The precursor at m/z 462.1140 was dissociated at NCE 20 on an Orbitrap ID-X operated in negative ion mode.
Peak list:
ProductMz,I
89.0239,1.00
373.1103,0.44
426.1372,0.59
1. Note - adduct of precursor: [M+Cl]-
2. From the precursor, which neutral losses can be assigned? ClH (hydrogen chloride) to 426.1372
3. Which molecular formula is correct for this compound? C24H18FN5O2
4. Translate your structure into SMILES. N#CCCn1cc(C(=O)Nc2ccc(F)c(C(N)=O)c2)c(-c2cccc3ccccc23)n1
